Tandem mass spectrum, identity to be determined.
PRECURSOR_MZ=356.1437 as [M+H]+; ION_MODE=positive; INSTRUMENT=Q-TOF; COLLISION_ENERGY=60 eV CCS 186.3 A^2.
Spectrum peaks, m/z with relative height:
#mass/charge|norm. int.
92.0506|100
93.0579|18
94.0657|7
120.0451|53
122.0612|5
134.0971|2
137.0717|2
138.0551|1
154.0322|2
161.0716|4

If [M+H]+ is correct, the neutral compound is 356.1437 - 1.0073 = 355.1364 Da.
Accurate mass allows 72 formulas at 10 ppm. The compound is C19H21N3O2S (+2.7 ppm, 11 rings plus double bonds).
Interpreting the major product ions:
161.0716 C9H9N2O+, loss of C10H13NOS
122.0612 C7H8NO+, loss of C12H14N2OS
120.0451 C7H6NO+, loss of C12H16N2OS
94.0657 C6H8N+, loss of C13H14N2O2S
93.0579 C6H7N+, loss of C13H15N2O2S
92.0506 C6H6N+, loss of C13H16N2O2S
Portions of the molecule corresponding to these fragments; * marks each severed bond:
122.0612 *C(=O)c1ccc(C)nc1
120.0451 *C(=O)c1ccc(C)nc1
94.0657 *c1ccc(C)nc1
93.0579 *c1ccc(C)nc1
These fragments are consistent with N-(3,4-dimethylphenyl)-3-(6-methylpyridine-3-carbonyl)-1,3-thiazolidine-4-carboxamide, C19H21N3O2S (Cc1ccc(C(=O)N2CSCC2C(=O)Nc2ccc(C)c(C)c2)cn1).
